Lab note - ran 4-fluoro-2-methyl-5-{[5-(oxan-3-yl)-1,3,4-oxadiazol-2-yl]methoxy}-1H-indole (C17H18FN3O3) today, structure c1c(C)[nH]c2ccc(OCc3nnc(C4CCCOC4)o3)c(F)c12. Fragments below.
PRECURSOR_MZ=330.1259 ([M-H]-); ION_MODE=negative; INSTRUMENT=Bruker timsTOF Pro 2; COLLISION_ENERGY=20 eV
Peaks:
high [30-100%]: 163.0437 [C9H6FNO-], 310.1207 [C17H16N3O3-]
mid [5-30%]: 183.0558
low [0-5%]: 330.1256 [C17H17FN3O3-]
Ion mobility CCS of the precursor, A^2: 168.3
